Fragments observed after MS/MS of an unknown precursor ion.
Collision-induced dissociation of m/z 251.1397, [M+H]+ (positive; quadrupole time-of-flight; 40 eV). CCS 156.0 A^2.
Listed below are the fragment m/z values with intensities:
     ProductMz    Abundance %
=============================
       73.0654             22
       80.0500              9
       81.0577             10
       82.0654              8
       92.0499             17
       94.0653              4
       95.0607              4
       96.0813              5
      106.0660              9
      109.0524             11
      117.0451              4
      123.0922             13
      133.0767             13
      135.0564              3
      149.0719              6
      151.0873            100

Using [M+H]+, the arithmetic 251.1397 - 1.0073 gives 250.1324 Da for M.
10 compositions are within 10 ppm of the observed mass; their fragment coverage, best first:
C13H18N2O3 +2.7 ppm, 100%
C7H19N6O2P +6.8 ppm, 86%
C11H15FN6 -7.2 ppm, 41%
best_formula=C13H18N2O3 ppm_error=+2.7 rdbe=6
Taking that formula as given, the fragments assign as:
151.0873 C8H11N2O+, loss of C5H8O2
133.0767 C8H9N2+, loss of C5H10O3
123.0922 C7H11N2+, loss of C6H8O3
92.0499 C6H6N+, loss of C7H13NO3
73.0654 C4H9O+, loss of C9H10N2O2
The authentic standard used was 2-methoxy-1-{7-methyl-1H,2H,3H-pyrido[2,3-b][1,4]oxazin-1-yl}butan-1-one, C13H18N2O3, SMILES CCC(OC)C(=O)N1CCOc2ncc(C)cc21.
